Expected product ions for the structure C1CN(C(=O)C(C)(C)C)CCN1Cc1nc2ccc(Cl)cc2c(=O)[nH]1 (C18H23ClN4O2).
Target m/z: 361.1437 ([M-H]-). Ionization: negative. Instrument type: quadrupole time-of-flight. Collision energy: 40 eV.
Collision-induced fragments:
| m/z | rel. int. | ion |
|---|---|---|
| 100.0762 | 3 | C5H10NO- |
| 179.0024 | 3 | C8H4ClN2O- |
| 192.0093 | 51 |  |
| 193.0167 | 15 | C9H6ClN2O- |
| 197.0601 | 11 |  |
| 218.0125 | 36 | C10H5ClN3O- |
| 220.0284 | 4 | C10H7ClN3O- |
| 232.0279 | 7 | C11H7ClN3O- |
| 234.0438 | 38 | C11H9ClN3O- |
| 248.0594 | 16 | C12H11ClN3O- |
| 260.0597 | 8 | C13H11ClN3O- |
| 361.1428 | 100 | C18H22ClN4O2- |
Collision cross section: 194.1
